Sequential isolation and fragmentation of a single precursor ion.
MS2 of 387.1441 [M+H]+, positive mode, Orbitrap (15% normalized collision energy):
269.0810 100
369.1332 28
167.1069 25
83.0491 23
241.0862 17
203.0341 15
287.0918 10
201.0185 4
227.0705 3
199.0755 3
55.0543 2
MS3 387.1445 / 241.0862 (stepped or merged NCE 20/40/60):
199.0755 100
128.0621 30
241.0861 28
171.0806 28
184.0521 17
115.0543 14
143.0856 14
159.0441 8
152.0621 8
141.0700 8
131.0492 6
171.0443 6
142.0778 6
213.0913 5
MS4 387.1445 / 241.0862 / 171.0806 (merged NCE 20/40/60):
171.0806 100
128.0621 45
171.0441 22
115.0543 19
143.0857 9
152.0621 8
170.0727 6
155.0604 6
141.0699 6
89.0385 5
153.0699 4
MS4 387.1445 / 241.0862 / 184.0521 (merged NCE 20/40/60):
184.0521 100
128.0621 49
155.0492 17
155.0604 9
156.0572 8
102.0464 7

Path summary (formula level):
C21H23O7+, minus C6H10O4 gives C15H13O3+, minus C3H5O gives C12H8O2+
1. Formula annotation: C21H22O7
2. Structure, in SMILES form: C(Oc1c2occc2cc2ccc(=O)oc12)C(OC(=O)C(C)=CC)C(C)(C)O
3. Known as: Tomasin
